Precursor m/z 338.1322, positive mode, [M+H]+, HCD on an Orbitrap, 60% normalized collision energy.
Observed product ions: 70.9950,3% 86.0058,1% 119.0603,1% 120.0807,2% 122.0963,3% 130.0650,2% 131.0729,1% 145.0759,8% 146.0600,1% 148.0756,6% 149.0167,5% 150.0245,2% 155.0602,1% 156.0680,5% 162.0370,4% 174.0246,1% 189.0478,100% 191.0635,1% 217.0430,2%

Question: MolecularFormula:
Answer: C19H19N3OS
Question: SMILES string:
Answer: Cc1cccc(NC(=O)Cc2csc(Nc3ccccc3)n2)c1C
